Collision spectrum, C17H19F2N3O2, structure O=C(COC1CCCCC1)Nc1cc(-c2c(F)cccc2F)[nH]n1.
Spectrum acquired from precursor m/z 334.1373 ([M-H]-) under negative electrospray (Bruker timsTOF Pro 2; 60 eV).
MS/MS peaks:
mz,intensity,formula
194.054,100,C9H6F2N3-
119.031,38,
113.021,19,C6H3F2-
220.032,9,C10H4F2N3O-
93.015,7,C6H2F-
173.027,4,
137.023,3,
